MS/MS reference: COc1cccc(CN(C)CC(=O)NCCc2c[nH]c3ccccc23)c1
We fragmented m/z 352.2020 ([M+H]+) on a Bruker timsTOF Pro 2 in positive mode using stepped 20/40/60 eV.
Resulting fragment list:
# abundant, 30-100%
121.0654, 164.1079, 352.2030
# less abundant, 5-30%
77.0387, 91.0545, 264.1392
# low abundance, 0-5%
78.0462, 106.0418, 144.0813, 156.0814, 281.1656
